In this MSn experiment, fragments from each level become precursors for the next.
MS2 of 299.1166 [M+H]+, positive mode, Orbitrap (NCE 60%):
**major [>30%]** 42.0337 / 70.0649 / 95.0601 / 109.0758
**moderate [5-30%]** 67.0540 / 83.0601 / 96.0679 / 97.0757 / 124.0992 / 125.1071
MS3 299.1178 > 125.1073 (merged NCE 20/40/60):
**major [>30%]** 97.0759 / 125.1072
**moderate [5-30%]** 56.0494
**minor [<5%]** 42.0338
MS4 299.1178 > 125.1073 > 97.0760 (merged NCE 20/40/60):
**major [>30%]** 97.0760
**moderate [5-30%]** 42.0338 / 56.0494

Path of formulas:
C12H19N4O3S+ -(C5H6N2O3S)-> C7H13N2+ -(C2H4)-> C5H9N2+
{"formula": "C12H18N4O3S", "smiles": "CCn1nc(C)c(S(=O)(=O)NCCc2cnoc2)c1C"}
